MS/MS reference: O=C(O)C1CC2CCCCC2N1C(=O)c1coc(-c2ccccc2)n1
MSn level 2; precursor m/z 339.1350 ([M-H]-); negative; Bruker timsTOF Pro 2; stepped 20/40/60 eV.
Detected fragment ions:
117.035 26
144.045 2
148.114 2
161.110 3
192.103 32
295.145 35
311.140 17
321.125 3
339.135 100
CCS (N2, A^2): 196.9
